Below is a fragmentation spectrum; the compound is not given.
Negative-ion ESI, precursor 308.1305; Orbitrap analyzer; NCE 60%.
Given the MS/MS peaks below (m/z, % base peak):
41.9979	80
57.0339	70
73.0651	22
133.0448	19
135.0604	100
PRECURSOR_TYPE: [M-H]-
Exact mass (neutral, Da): 309.1376
Determine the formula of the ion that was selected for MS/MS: C16H19FNO4-
Annotate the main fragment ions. 41.9979 CNO-
Propose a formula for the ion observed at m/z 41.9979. CNO-
What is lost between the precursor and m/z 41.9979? C15H19FO3
Signature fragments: 41.9979 = cyanate
Composition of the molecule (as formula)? C16H20FNO4
rdbe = 7
Class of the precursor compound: Pyrrolidines / Phenylpyrrolidines
What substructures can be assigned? carboxylic acid, carbamate, benzene ring, pyrrolidine, aryl fluoride
Structure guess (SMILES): CC(C)(C)OC(=O)N1CC(C(=O)O)C(c2cccc(F)c2)C1
